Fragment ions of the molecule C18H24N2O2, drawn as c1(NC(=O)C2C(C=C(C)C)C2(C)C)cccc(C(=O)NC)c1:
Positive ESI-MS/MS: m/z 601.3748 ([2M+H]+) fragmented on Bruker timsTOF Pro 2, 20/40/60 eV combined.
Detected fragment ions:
mz[69.0700]=6, mz[120.0455]=3, mz[123.1170]=8, mz[125.1326]=3, mz[146.0238]=5,
mz[151.0863]=3, mz[151.1124]=3, mz[177.0664]=34, mz[191.1181]=5, mz[202.0860]=3,
mz[214.0862]=5, mz[217.1331]=2, mz[233.1286]=3, mz[245.1284]=7, mz[270.1490]=13,
mz[301.1917]=100
Ion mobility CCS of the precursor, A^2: 251.8
